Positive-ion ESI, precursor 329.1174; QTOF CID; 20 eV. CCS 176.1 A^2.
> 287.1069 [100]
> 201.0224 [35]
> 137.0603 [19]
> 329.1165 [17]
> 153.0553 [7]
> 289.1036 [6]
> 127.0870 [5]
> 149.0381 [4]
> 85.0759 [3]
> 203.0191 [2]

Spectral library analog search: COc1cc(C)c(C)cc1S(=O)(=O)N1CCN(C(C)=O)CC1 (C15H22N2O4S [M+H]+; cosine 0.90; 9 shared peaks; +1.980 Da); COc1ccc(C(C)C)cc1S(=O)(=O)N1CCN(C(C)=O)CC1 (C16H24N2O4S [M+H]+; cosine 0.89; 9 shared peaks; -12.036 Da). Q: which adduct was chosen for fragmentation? [M+H]+. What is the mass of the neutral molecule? 328.1093. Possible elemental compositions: C13H26FO2PS2 (+1.6 ppm), C14H20N2O5S (+2.5 ppm), C12H17FN6O2S (-5.0 ppm); 67 CHNOPSFCl formulas within 10 ppm. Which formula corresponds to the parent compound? C14H20N2O5S. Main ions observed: 287.1069 C12H19N2O4S+, 201.0224 C8H9O4S+, 149.0381 C4H9N2O2S+, 137.0603 C8H9O2+, 127.0870 C6H11N2O+, 85.0759 C4H9N2+. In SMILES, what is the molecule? COc1ccc(S(=O)(=O)N2CCN(C(C)=O)CC2)cc1OC.
